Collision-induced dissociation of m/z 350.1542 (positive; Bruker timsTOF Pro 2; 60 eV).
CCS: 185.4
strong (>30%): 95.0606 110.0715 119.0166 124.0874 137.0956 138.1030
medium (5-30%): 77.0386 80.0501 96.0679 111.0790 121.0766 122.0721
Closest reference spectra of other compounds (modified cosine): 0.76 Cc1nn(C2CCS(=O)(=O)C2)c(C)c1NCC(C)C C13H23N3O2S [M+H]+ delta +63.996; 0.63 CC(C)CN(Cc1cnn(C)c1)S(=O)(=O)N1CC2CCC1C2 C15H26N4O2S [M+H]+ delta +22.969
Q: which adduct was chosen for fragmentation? [M+H]+
Determine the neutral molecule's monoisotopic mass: 349.1460
Composition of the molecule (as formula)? C17H23N3O3S
Ion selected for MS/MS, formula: C17H24N3O3S+
Which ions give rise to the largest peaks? 138.1030 C7H12N3+, 124.0874 C6H10N3+, 119.0166 C4H7O2S+, 110.0715 C5H8N3+, 95.0606 C5H7N2+
Molecular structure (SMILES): Cc1nn(C2CCS(=O)(=O)C2)c(C)c1NCCOc1ccccc1
What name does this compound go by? 3-{3,5-dimethyl-4-[(2-phenoxyethyl)amino]-1H-pyrazol-1-yl}-1lambda6-thiolane-1,1-dione
